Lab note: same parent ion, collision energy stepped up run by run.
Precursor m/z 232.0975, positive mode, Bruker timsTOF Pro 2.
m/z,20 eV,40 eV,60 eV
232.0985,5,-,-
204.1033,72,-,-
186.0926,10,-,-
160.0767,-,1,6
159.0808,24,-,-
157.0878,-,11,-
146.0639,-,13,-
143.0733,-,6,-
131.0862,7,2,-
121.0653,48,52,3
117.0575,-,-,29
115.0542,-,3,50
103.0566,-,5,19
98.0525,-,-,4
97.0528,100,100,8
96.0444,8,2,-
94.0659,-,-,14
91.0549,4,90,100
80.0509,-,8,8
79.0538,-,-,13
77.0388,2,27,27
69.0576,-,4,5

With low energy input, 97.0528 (C5H7NO+) is the prominent product ion; with high energy input, 91.0549 (C7H7+) is.
Ionized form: [M+H-H2O]+. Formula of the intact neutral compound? C13H15NO4. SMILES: Cc1ccccc1OCC(=O)NC1(C(=O)O)CC1.
